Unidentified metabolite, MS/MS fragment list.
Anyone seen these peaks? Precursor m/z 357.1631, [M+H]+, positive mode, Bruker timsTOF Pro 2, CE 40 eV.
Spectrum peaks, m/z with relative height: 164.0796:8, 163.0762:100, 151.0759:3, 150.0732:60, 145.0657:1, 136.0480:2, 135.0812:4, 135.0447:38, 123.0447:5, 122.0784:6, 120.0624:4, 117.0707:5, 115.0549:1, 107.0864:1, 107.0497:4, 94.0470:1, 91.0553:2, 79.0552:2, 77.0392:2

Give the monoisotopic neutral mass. 356.1548. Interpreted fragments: 150.0732 C6H10F2NO+; 122.0784 C5H10F2N+; 117.0707 C6H10FO+. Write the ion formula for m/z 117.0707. C6H10FO+. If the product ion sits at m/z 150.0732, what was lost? C11H13NO3. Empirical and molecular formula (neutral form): C17H22F2N2O4. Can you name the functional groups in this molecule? amide; tertiary amine; benzene ring; morpholine. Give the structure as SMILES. O=C(NCc1ccc2c(c1)OCCCO2)C1COCCN1CC(F)F.
